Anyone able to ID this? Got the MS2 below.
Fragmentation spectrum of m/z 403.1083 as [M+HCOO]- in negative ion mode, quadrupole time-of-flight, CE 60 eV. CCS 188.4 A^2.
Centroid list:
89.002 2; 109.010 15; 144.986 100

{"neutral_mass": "358.1096", "precursor_ion": "C17H21ClFN2O6-", "fragments": "144.986 C6H3ClFO-; 109.010 C6H2FO-", "formula": "C16H20ClFN2O4", "rdbe": "7", "groups": "amide; methoxy; benzene ring; pyrrolidine; aryl fluoride; aryl chloride", "smiles": "CNC(=O)C1(COC)CCCN1C(=O)COc1ccc(F)cc1Cl"}
